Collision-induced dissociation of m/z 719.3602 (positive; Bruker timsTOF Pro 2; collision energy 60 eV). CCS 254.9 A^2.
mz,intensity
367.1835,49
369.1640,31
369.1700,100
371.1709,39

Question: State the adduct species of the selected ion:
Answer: [2M+Na]+
Question: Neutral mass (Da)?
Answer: 348.1838
Question: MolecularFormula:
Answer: C22H24N2O2
